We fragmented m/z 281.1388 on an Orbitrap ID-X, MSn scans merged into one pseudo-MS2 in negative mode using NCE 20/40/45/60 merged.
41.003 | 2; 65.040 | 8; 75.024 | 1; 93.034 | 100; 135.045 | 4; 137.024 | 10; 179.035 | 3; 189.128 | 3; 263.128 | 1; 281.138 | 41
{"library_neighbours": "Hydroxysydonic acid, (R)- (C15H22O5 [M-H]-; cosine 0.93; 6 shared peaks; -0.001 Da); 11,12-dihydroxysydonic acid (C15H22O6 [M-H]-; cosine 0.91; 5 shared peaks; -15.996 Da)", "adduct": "[M-H]-", "formula": "C15H22O5", "precursor_ion": "C15H21O5-", "np_class": "Terpenoids; Sesquiterpenoids; Bisabolane sesquiterpenoids", "groups": "carboxylic acid; phenol; alcohol; benzene ring", "smiles": "CC(CO)CCCC(C)(O)c1ccc(C(=O)O)cc1O", "name": "12-Hydroxysydonic acid"}
